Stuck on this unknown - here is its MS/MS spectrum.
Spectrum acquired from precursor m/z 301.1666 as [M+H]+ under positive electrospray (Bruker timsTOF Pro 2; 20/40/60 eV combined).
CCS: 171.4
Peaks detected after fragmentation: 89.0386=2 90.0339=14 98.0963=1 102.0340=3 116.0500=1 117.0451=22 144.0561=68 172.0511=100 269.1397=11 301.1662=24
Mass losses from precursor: CH4O (methanol) to 269.1397
Chemical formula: C16H20N4O2
Output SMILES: COC1CN(C(=O)c2cccc(-c3ncn[nH]3)c2)CCC1C
